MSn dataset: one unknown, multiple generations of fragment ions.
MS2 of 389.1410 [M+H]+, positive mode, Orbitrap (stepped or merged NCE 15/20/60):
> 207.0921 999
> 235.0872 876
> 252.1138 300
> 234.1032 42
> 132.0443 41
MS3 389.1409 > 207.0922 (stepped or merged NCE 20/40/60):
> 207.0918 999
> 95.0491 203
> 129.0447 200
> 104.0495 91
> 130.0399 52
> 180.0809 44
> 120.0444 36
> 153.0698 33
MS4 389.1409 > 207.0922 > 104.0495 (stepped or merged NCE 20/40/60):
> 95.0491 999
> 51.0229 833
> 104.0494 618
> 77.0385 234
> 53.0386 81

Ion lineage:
C22H18FN4O2+ -(C8H7FN2O2)-> C14H11N2+ -(C7H5N)-> C7H6N+
1. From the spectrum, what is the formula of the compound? C22H17FN4O2
2. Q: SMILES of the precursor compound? O=C(Nc1ccccc1F)NC1N=C(c2ccccc2)c2ccccc2NC1=O
